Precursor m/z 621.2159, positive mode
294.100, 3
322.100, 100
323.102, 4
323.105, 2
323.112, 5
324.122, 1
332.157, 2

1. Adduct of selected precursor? [2M+Na]+
2. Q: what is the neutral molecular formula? C13H13N7O2
3. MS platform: Bruker timsTOF Pro 2
4. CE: 20 eV
5. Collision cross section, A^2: 258.1
